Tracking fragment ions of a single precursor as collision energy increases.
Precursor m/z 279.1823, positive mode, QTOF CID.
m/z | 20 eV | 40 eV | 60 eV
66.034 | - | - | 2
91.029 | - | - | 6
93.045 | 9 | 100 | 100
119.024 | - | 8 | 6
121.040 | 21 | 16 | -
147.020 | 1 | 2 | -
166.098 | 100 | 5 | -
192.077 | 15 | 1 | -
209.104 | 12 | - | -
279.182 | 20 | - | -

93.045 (C5H5N2+) becomes the base peak at high energy, while 166.098 (C8H12N3O+) holds that role at low energy.
adduct: [M+H]+
fragments: 209.104 C9H13N4O2+, 192.077 C9H10N3O2+, 166.098 C8H12N3O+, 121.040 C6H5N2O+, 93.045 C5H5N2+
formula: C14H22N4O2
smiles: CCC(CC)NC(=O)Nc1cccc(C(=O)N(C)C)n1
